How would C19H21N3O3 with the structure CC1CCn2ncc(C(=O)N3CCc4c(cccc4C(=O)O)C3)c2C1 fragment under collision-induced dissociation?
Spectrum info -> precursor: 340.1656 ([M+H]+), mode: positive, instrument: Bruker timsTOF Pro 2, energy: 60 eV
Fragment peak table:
91.055	12	C7H7+
93.045	4	C5H5N2+
94.029	6
115.055	32	C9H7+
117.070	16	C9H9+
121.040	91	C6H5N2O+
163.087	100	C9H11N2O+
